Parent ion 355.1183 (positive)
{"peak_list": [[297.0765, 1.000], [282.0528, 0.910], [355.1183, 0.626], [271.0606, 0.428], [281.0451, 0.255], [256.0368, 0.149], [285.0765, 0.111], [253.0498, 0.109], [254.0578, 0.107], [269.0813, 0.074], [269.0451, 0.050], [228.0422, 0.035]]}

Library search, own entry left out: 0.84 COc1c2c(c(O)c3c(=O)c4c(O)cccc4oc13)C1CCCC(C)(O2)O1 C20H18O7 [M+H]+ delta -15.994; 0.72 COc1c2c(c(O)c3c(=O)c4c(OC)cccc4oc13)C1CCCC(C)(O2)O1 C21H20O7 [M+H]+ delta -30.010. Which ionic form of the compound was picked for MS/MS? [M+H]+. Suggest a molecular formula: C20H18O6. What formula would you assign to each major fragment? 297.0765 C17H13O5+, 282.0528 C16H10O5+, 271.0606 C15H11O5+. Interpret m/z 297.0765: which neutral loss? C3H6O. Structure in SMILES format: COc1cccc2oc3cc4c(c(O)c3c(=O)c12)C1CCCC(C)(O4)O1. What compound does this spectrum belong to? Chaetoxanthone B. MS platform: Orbitrap ID-X. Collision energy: stepped or merged NCE 20/45/60.
